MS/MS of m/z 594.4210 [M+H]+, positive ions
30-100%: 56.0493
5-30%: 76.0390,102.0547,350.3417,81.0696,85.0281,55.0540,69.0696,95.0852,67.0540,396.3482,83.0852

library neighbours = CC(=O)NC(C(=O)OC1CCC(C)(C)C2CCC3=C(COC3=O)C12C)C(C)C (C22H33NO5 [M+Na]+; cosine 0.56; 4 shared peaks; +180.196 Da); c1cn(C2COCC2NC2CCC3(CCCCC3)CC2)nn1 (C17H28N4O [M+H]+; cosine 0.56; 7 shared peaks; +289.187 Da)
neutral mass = 593.4139
candidate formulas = C30H59NO10 (-0.3 ppm), C31H58ClF2N3O3 (+0.4 ppm), C24H55ClF3N9O2 (+3.0 ppm), C28H57F5N3O2P (+4.8 ppm); 53 CHNOPSFCl formulas within 5 ppm
formula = C30H59NO10
rdbe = 2
class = Lipids and lipid-like molecules > Fatty Acyls > Fatty acyl glycosides
smiles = CC(O)C(CCCCCCCCCCCCCCCCC(O)C(C)NCC(=O)O)OC1OC(CO)C(O)C(O)C1O
instrument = Orbitrap ID-X
collision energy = NCE 60%
